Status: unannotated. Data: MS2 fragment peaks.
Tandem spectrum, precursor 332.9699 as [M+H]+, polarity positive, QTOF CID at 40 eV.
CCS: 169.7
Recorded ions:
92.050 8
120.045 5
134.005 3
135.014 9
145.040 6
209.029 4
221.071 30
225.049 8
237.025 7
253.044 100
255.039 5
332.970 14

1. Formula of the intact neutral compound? C14H9BrN2OS
2. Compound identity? 2-[2-(4-bromothiophen-2-yl)ethenyl]-3,4-dihydroquinazolin-4-one
3. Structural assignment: c1ccc2nc(C=Cc3cc(Br)cs3)[nH]c(=O)c2c1
